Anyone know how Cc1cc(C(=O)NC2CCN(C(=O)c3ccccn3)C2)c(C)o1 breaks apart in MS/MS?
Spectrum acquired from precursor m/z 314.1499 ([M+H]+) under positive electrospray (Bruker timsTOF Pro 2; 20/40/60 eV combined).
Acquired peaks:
78.035(0.13) "C5H4N+",81.034(0.05) "C5H5O+",106.029(0.03) "C6H4NO+",123.045(1.00) "C7H7O2+",175.087(0.04) "C10H11N2O+",193.098(0.02) "C10H13N2O2+",314.151(0.30) "C17H20N3O3+"
Collision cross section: 175.5
